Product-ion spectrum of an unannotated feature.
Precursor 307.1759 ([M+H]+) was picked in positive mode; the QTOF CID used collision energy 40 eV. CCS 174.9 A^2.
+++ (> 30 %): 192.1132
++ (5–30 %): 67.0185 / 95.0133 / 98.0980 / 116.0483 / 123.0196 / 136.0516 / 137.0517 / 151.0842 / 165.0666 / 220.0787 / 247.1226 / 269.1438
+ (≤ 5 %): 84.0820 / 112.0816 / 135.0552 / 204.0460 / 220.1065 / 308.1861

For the [M+H]+ case the neutral comes to 307.1759 - 1.0073 = 306.1686 Da.
Elemental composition C15H22N4O3 (-1.9 ppm, RDBE 7), picked from 17 formulas within 10 ppm.
Peak-by-peak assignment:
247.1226 C12H15N4O2+, loss of C3H8O
192.1132 C10H14N3O+, loss of C5H9NO2
165.0666 C8H9N2O2+, loss of C7H14N2O
136.0516 C6H6N3O+, loss of C9H17NO2
123.0196 C5H3N2O2+, loss of C10H20N2O
98.0980 C6H12N+, loss of C9H11N3O3
84.0820 C5H10N+, loss of C10H13N3O3
67.0185 C4H3O+, loss of C11H20N4O2
Observed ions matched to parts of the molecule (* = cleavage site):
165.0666 *C(=O)c1ccc(=O)n(CCC)n1
123.0196 *C(=O)c1ccc(=O)n(*)n1
98.0980 *N(C)C1(*)CCCC1
Record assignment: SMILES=CCCn1nc(C(=O)N(C)C2(C(N)=O)CCCC2)ccc1=O; formula=C15H22N4O3
